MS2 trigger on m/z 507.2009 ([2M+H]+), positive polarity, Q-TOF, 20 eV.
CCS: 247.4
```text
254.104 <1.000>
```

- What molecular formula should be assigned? C13H11N5O
